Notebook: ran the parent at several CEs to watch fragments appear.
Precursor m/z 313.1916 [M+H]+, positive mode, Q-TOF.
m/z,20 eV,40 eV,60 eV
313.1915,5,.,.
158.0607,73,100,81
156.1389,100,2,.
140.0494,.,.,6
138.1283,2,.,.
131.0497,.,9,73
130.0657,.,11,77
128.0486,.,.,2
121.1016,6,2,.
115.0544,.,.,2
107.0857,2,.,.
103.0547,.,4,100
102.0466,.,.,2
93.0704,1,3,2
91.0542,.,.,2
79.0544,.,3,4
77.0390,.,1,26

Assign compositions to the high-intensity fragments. 158.0607 C10H8NO+, 156.1389 C9H18NO+, 130.0657 C9H8N+, 77.0390 C6H5+
Which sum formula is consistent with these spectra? C19H24N2O2
Tentative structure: O=c1[nH]cc(CNCC2(C3(O)CCC3)CCC2)c2ccccc12
